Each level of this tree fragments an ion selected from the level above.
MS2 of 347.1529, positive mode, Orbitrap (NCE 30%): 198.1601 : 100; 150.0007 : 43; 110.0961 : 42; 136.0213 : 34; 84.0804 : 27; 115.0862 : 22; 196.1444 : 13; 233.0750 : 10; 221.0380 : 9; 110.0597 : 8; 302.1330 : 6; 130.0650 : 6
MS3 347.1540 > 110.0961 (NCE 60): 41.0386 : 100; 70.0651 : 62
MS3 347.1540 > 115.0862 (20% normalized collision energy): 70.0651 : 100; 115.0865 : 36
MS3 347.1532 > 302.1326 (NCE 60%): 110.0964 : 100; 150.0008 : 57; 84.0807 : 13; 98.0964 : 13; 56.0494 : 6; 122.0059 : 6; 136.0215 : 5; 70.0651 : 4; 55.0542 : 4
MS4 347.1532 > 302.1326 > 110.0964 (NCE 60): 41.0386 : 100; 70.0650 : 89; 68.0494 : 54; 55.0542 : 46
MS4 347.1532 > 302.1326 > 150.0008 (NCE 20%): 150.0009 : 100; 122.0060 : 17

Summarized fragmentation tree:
C17H23N4O2S+ -(C10H11N3O2S)-> C7H12N+
C17H23N4O2S+ -(C12H12N2OS)-> C5H11N2O+
C17H23N4O2S+ -(CH3NO)-> C16H20N3OS+ -(C9H8N2OS)-> C7H12N+
C17H23N4O2S+ -(CH3NO)-> C16H20N3OS+ -(C9H16N2)-> C7H4NOS+
Adduct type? [M+H]+
From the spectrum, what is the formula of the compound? C17H22N4O2S
Connectivity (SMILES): c1csc2[nH]c(C(=O)N3CCC(N4CCCC4C(N)=O)CC3)cc12
